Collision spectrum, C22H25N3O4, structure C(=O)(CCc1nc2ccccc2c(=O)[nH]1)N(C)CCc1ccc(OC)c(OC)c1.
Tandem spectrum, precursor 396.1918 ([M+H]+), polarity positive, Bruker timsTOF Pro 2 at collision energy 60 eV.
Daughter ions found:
77.0389 2 C6H5+
92.0504 3 C6H6N+
105.0707 4 C8H9+
120.0451 5
130.0658 8 C9H8N+
132.0453 10
133.0653 2 C9H9O+
134.0728 4
135.0450 3 C8H7O2+
150.0683 9
155.0610 6 C10H7N2+
165.0917 10 C10H13O2+
173.0716 100 C10H9N2O+
201.0663 18 C11H9N2O2+
CCS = 181.6
